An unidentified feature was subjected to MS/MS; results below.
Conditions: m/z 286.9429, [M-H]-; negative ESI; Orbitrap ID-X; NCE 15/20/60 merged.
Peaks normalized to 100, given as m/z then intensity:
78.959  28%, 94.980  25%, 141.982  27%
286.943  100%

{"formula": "C12H7Cl3O2", "class": "Benzenoids > Benzene and substituted derivatives > Diphenylethers", "name": "triclosan", "smiles": "Oc1cc(Cl)ccc1Oc1ccc(Cl)cc1Cl"}
